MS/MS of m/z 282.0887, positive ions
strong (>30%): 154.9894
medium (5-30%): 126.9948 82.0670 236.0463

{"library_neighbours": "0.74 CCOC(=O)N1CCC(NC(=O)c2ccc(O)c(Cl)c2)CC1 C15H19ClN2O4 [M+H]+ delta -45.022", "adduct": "[M+H-H2O]+", "neutral_mass": "299.0924", "formula": "C14H18ClNO4", "rdbe": "6", "smiles": "CCOC1CC(O)(CNC(=O)c2ccc(Cl)c(O)c2)C1", "name": "4-chloro-N-[(3-ethoxy-1-hydroxycyclobutyl)methyl]-3-hydroxybenzamide", "instrument": "Bruker timsTOF Pro 2", "collision_energy": "20 eV"}
